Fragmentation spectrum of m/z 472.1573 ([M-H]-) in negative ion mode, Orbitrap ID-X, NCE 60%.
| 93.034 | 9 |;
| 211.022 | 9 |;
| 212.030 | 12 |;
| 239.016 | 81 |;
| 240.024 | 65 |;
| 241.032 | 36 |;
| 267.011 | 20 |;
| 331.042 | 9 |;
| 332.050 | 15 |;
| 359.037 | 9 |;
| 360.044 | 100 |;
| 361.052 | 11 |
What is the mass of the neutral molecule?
473.1661
Determine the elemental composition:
C28H27NO4S
Molecular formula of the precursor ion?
C28H26NO4S-
MS2 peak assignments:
267.011 C15H7O3S-; 241.032 C14H9O2S-; 240.024 C14H8O2S-; 239.016 C14H7O2S-; 212.030 C13H8OS-
Compound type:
Organic oxygen compounds > Organooxygen compounds > Carbonyl compounds
Which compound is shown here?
raloxifene
Resolved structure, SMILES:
O=C(c1ccc(OCCN2CCCCC2)cc1)c1c(-c2ccc(O)cc2)sc2cc(O)ccc12
